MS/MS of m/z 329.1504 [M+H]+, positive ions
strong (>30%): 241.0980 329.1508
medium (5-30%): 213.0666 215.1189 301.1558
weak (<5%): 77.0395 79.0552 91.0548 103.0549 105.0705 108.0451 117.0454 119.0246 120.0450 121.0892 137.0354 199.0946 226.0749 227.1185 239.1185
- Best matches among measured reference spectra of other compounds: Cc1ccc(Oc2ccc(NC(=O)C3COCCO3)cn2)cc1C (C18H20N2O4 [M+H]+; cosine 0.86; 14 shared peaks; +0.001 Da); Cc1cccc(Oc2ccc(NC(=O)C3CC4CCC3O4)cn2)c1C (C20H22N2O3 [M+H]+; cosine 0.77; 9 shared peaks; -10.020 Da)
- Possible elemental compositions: C10H22ClFN6O3 (+1.6 ppm), C15H27ClF2OS (-2.4 ppm), C18H20N2O4 (+2.5 ppm), C16H19F3N2O2 (+9.9 ppm); 51 CHNOPSFCl formulas within 10 ppm
- Which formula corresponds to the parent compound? C18H20N2O4
- Are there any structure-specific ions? 77.0395 = phenyl
- Give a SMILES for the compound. CCc1cccc(Oc2ccc(NC(=O)C3COCCO3)cn2)c1
- Compound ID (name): N-[6-(3-ethylphenoxy)pyridin-3-yl]-1,4-dioxane-2-carboxamide
- MS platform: Bruker timsTOF Pro 2
- Collision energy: 20/40/60 eV combined
- Collision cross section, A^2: 186.6
